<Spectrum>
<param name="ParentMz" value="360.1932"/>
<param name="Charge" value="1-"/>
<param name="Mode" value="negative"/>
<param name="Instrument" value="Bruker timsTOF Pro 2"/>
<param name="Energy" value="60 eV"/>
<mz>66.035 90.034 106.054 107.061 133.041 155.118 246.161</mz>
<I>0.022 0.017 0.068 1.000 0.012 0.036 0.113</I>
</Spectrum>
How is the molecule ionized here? [M-H]-. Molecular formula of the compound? C19H27N3O4. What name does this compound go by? 2-({3-[2-(azepan-1-yl)acetamido]phenyl}carbamoyl)-2,2-dimethylacetic acid. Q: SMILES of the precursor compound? CC(C)(C(=O)O)C(=O)Nc1cccc(NC(=O)CN2CCCCCC2)c1.
